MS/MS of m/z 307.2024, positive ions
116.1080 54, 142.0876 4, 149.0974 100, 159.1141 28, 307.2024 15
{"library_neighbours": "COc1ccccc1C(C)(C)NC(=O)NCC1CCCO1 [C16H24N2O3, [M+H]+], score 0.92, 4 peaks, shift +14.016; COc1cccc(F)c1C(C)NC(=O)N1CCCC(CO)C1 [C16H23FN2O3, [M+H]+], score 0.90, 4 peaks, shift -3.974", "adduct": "[M+H]+", "candidate_formulas": "C17H26N2O3 (+2.6 ppm), C15H28F2N2S (+3.3 ppm), C16H31ClO3 (-3.4 ppm), C17H29ClF2 (+8.3 ppm); 14 CHNOPSFCl formulas within 10 ppm", "formula": "C17H26N2O3", "fragments": "159.1141 C7H15N2O2+; 149.0974 C10H13O+; 116.1080 C6H14NO+", "smiles": "COc1ccc(C)cc1C(C)NC(=O)N1CCCC1(C)CO", "instrument": "Bruker timsTOF Pro 2", "collision_energy": "20 eV", "ccs": "177.3"}
